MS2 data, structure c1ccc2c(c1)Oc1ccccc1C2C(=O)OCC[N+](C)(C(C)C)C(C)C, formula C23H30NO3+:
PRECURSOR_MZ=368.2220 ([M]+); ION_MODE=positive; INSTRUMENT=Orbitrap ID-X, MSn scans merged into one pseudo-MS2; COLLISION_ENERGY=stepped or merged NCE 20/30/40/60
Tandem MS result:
41.0386|3 "C3H5+"; 43.0542|3 "C3H7+"; 58.0650|34; 100.1119|65 "C6H14N+"; 102.0463|3 "C8H6+"; 126.0462|6; 150.0462|12 "C12H6+"; 151.0541|6 "C12H7+"; 152.0619|40 "C12H8+"; 181.0646|100 "C13H9O+"; 207.0803|7 "C15H11O+"; 208.0881|3 "C15H12O+"; 223.1115|8; 253.0854|3 "C16H13O3+"; 326.1746|12 "C20H24NO3+"; 368.2213|24 "C23H30NO3+"
